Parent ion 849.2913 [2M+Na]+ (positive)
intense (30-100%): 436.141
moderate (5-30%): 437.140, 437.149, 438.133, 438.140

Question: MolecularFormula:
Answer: C22H24ClN3O3
Question: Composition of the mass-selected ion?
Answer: C44H48Cl2N6NaO6+
Question: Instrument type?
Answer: Bruker timsTOF Pro 2
Question: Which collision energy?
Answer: 40 eV
Question: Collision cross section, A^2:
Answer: 267.4
